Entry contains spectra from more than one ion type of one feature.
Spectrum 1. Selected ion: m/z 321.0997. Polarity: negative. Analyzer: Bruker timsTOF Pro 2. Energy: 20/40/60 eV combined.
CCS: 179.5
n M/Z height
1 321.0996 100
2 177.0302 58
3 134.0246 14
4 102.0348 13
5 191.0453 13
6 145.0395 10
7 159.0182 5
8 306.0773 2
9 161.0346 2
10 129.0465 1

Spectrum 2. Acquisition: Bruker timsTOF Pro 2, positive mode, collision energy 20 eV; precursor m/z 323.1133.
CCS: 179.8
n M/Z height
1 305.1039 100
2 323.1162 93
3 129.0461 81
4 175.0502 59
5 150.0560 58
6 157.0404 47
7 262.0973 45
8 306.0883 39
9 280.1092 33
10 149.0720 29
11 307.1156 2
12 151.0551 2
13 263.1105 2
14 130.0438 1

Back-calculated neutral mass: 322.1070 from 321.0997 as [M-H]-, 322.1060 from 323.1133 as [M+H]+.
FORMULA: C17H14N4O3
FRAGMENTS: from the [M-H]- precursor, 191.0453 C9H7N2O3-; 177.0302 C8H5N2O3-; 145.0395 C8H5N2O-; 134.0246 C7H4NO2-; 102.0348 C7H4N-
SMILES: c12ccccc1nc(C(=O)Nc1ccc(C(N)=O)cc1OC)cn2
NAME: N-(4-carbamoyl-2-methoxyphenyl)quinoxaline-2-carboxamide
